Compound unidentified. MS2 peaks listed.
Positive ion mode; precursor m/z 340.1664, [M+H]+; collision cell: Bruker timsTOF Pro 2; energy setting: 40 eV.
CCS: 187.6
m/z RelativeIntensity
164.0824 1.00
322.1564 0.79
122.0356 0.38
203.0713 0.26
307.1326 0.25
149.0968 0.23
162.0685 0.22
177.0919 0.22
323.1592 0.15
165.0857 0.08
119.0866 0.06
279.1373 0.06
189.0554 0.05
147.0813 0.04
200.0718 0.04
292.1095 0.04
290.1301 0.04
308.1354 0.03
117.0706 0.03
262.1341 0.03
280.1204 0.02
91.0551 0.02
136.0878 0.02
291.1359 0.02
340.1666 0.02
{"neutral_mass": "339.1583", "neutral_losses": "H2O (water) to 322.1564", "formula": "C19H21N3O3", "smiles": "COc1cc(C)cc2c(C)c(C(=O)Nc3cc4n(n3)CCCC4)oc12"}
